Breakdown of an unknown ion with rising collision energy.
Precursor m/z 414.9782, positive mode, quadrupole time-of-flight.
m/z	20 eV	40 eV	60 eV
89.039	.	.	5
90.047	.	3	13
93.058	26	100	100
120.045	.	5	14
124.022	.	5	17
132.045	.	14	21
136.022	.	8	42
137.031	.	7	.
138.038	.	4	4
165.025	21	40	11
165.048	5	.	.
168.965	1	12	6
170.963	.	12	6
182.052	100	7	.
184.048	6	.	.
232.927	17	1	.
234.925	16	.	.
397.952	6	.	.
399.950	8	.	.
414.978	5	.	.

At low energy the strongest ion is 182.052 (C8H10N2OS+), but at high energy 93.058 (C6H7N+) outgrows it.
1. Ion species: [M+H]+
2. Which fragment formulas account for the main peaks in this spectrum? 232.927 C7H6BrO2S+, 182.052 C8H10N2OS+, 168.965 C7H6Br+, 136.022 C7H6NS+, 124.022 C6H6NS+, 93.058 C6H7N+, 90.047 C7H6+
3. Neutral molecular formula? C15H15BrN2O3S2
4. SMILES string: Cc1ccc(S(=O)(=O)Nc2ccccc2SCC(N)=O)c(Br)c1
